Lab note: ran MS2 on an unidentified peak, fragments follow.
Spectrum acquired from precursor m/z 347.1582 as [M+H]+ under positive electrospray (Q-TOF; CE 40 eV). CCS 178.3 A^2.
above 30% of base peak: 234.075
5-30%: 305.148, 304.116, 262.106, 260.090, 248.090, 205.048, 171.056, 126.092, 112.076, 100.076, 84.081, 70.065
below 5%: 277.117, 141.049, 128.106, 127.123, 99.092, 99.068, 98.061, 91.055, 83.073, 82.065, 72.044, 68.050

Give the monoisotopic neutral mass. 346.1504. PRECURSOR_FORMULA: C16H22F3N2O3+. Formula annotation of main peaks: 304.116 C14H17F3NO3+, 234.075 C10H11F3NO2+, 100.076 C5H10NO+. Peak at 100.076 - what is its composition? C5H10NO+. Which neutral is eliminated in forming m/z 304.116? C2H5N. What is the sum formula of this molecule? C16H21F3N2O3. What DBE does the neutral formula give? 6. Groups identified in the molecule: amide, tertiary amine, benzene ring, trifluoromethyl. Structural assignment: CC(=O)N1CCCN(CCOc2ccc(OC(F)(F)F)cc2)CC1.
